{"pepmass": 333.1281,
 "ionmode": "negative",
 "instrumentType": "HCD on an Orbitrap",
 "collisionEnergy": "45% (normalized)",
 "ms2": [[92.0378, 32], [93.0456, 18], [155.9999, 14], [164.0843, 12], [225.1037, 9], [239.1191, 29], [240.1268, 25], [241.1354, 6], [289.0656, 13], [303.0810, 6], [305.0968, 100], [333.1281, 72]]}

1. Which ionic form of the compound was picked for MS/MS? [M-H]-
2. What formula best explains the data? C17H22N2O3S
3. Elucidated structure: CCOc1ccc(C(C)(C)C)cc1S(=O)(=O)Nc1ccncc1
4. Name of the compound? 5-tert-Butyl-2-ethoxy-N-pyridin-4-yl-benzenesulfonamide
